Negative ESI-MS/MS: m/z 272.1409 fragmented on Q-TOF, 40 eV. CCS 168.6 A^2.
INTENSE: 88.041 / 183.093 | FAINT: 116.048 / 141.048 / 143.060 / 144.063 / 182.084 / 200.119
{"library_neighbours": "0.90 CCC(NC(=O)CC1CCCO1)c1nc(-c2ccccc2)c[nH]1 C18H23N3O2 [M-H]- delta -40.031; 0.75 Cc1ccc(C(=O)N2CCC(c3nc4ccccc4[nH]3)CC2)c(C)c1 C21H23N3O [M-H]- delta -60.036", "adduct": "[M-H]-", "formula": "C15H19N3O2", "precursor_ion": "C15H18N3O2-", "groups": "amide; methoxy; benzene ring; imidazole", "smiles": "C(=O)(COC)NC(CC)c1nc(-c2ccccc2)c[nH]1"}
